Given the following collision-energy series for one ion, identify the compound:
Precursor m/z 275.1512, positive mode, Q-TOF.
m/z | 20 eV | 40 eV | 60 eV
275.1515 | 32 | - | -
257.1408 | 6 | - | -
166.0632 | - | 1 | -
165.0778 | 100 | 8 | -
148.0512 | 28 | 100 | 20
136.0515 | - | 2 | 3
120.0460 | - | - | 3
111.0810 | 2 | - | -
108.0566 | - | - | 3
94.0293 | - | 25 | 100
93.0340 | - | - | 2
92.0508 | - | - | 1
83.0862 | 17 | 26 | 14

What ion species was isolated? [M+H]+. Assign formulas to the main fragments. 165.0778 C7H9N4O+, 148.0512 C7H6N3O+, 83.0862 C6H11+. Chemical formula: C14H18N4O2. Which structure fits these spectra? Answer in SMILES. O=C(NCc1nc(-c2ccco2)n[nH]1)C1CCCCC1. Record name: N-{[3-(furan-2-yl)-1H-1,2,4-triazol-5-yl]methyl}cyclohexanecarboxamide.
